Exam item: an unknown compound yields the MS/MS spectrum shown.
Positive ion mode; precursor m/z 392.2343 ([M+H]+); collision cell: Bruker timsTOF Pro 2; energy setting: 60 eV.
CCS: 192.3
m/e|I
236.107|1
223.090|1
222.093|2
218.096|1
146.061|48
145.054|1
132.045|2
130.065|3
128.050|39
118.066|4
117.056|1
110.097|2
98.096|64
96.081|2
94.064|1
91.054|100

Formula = C24H29N3O2
Name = 3-[2-(4-{[benzyl(methyl)amino]methyl}piperidin-1-yl)-2-oxoethyl]-2,3-dihydro-1H-indol-2-one
Smiles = c1cccc2c1C(CC(=O)N1CCC(CN(C)Cc3ccccc3)CC1)C(=O)N2
